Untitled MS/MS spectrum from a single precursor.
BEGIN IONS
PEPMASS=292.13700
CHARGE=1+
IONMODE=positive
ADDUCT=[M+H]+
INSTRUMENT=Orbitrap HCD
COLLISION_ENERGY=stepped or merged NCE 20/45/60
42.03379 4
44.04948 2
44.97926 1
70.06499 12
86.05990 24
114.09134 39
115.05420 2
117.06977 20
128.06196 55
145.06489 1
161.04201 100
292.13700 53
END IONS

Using [M+H]+, the arithmetic 292.13700 - 1.0073 gives 291.1297 Da for M.
The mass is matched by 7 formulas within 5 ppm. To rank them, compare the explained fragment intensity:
C16H21NO2S +1.5 ppm, 100%
C11H16F3N5O -3.3 ppm, 60%
C10H20F3NO5 +1.3 ppm, 39%
C14H15F2N5 +0.6 ppm, 36%
C13H22FNO3S -2.5 ppm, 32%
No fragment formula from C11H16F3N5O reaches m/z 161.04201, yet C16H21NO2S explains it as C10H9S+.
Preferred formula C16H21NO2S -- +1.5 ppm, RDBE 7, strongest fragment support.
Which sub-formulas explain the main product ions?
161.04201 C10H9S+, loss of C6H13NO2
114.09134 C6H12NO+, loss of C10H10OS
86.05990 C4H8NO+, loss of C12H14OS
70.06499 C4H8N+, loss of C12H14O2S
42.03379 C2H4N+, loss of C14H18O2S
Interpreted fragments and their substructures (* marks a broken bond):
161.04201 *CCc1ccc2sccc2c1
114.09134 *CCCN1CC(O)C1
86.05990 *CN1CC(O)C1
70.06499 *CN1CC(*)C1
Record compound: Edonerpic [C16H21NO2S] OC1CN(CCCOCCc2ccc3sccc3c2)C1
What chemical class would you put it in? Organoheterocyclic compounds > Benzothiophenes > 1-benzothiophenes
